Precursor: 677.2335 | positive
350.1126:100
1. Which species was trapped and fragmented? [2M+Na]+
2. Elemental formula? C17H17N3O4
3. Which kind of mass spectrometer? Bruker timsTOF Pro 2
4. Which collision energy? 20/40/60 eV combined
5. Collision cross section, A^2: 247.8
